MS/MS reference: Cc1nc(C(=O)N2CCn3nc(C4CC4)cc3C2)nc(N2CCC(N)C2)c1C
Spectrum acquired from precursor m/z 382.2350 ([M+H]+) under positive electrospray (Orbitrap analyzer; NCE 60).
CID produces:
{"ms2": [[70.0651,9],[81.0447,6],[109.0760,6],[121.0760,10],[122.0712,5],[133.0761,2],[136.0869,8],[163.0978,100],[174.1027,7],[176.1056,2],[191.1292,19]]}
